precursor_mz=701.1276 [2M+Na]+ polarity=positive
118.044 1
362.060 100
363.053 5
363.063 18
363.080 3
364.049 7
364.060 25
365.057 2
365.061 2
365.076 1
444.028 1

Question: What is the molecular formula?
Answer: C16H18ClNO3S
Question: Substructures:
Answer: amide; alcohol; benzene ring; morpholine; thiophene; aryl chloride
Question: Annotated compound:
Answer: 2-(5-chloro-1-benzothiophen-3-yl)-1-[2-(hydroxymethyl)-5-methylmorpholin-4-yl]ethan-1-one
Question: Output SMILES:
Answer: CC1COC(CO)CN1C(=O)Cc1csc2ccc(Cl)cc12
Question: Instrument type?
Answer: Bruker timsTOF Pro 2
Question: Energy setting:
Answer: stepped 20/40/60 eV
Question: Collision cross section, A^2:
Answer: 246.4
